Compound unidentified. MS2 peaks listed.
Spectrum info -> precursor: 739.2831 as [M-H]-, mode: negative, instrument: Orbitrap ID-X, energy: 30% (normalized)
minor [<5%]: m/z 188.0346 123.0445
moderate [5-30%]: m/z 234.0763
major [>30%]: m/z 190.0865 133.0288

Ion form [M-H]-; neutral M computed as 739.2831 + 1.0073 = 740.2904.
Mass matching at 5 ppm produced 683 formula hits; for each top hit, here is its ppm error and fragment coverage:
C29H45Cl2F3N10O5 0.0 ppm, 100%
C28H45F5N4O13 +0.1 ppm, 100%
C36H44N4O13 -0.1 ppm, 100%
C32H40F4N8O8 -0.2 ppm, 100%
C37H48N4O8S2 -1.3 ppm, 100%
C36H44N4O13 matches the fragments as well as C37H48N4O8S2; still, the formula is C37H48N4O8S2 (-1.3 ppm, RDBE 16).
Candidate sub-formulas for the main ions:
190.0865 C11H12NO2-, loss of C26H35N3O6S2
133.0288 C8H5O2-, loss of C29H42N4O6S2
Portions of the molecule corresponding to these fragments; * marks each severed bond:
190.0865 *C(CC)NC(=O)C(*)c1ccc(O)cc1
133.0288 *C(=O)C(*)c1ccc(O)cc1
Name: Odevixibat; Formula: C37H48N4O8S2; SMILES: C(CCC)C1(CCCC)CN(c2ccccc2)c2cc(SC)c(OCC(=O)NC(C(=O)NC(CC)C(=O)O)c3ccc(O)cc3)cc2S(=O)(=O)N1
